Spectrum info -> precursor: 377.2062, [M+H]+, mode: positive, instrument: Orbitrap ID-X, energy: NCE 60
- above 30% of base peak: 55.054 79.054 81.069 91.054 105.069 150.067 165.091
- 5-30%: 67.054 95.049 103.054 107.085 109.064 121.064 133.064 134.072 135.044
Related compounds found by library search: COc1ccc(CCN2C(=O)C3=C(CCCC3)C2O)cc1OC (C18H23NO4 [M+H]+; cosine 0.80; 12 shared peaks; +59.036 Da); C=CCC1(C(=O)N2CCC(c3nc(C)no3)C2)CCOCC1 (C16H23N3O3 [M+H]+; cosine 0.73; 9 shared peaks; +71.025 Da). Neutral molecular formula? C20H28N2O5. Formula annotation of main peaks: 150.067 C9H10O2+; 81.069 C6H9+; 79.054 C6H7+. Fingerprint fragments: 91.054 = benzyl/tropylium. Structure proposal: C12(COC(C)C1)CC(NC(=O)C(=O)NCCc1ccc(OC)c(OC)c1)C2.
